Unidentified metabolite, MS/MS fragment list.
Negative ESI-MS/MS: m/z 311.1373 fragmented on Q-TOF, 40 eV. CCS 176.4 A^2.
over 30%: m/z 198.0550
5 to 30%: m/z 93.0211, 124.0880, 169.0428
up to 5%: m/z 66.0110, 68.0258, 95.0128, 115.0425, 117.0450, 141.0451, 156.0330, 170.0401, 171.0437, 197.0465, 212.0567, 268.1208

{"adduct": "[M-H]-", "formula": "C14H16N8O", "name": "1-tert-butyl-N-[2-(2H-1,2,3,4-tetrazol-5-yl)phenyl]-1H-1,2,4-triazole-3-carboxamide", "smiles": "CC(C)(C)n1cnc(C(=O)Nc2ccccc2-c2nn[nH]n2)n1"}
